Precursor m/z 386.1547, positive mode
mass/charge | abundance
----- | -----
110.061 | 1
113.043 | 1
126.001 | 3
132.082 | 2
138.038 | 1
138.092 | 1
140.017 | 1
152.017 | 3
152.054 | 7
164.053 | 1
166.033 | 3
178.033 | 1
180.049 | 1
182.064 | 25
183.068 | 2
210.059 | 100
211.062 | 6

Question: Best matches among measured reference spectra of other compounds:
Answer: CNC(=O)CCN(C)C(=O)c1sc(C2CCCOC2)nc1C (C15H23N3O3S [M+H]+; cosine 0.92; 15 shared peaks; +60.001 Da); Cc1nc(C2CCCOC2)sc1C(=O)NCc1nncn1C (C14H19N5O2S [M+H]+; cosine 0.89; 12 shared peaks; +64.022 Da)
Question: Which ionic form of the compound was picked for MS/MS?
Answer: [M+H]+
Question: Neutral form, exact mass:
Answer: 385.1460
Question: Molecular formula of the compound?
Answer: C20H23N3O3S
Question: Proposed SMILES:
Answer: Cc1nc(C2CCCOC2)sc1C(=O)N1Cc2ccccc2CC1C(N)=O
Question: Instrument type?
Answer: Bruker timsTOF Pro 2
Question: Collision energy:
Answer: 40 eV
Question: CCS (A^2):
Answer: 193.0
